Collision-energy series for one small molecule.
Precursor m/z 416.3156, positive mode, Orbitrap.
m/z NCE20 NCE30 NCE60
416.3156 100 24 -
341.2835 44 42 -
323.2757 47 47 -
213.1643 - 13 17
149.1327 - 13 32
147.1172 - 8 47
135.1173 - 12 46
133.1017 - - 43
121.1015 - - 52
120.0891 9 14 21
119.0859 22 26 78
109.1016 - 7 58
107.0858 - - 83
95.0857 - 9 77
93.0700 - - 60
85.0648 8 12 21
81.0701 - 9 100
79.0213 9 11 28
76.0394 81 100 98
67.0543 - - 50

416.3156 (C26H42NO3+) is most intense at low collision energy but is overtaken by 81.0701 (C6H9+) at high collision energy.
Adduct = [M+H-H2O]+
Formula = C26H43NO4
Smiles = CC(CCC(=O)NCC(=O)O)C1CCC2C3CCC4CC(O)CCC4(C)C3CCC12C
Name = Glycolithocholic acid
